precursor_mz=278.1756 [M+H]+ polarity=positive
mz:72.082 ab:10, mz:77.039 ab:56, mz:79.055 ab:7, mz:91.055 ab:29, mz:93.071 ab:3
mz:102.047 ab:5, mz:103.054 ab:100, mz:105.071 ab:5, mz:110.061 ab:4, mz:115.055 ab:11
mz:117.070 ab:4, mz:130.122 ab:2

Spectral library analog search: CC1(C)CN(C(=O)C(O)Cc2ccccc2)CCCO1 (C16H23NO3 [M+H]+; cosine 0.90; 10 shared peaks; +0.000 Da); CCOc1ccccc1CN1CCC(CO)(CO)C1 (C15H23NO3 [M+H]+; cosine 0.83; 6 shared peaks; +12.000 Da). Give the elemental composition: C16H23NO3. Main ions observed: 115.055 C9H7+, 103.054 C8H7+, 91.055 C7H7+, 77.039 C6H5+, 72.082 C4H10N+. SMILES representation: CC1COC(C)(C)CN1C(=O)C(O)Cc1ccccc1. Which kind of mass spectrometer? Bruker timsTOF Pro 2. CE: 60 eV. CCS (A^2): 165.7.
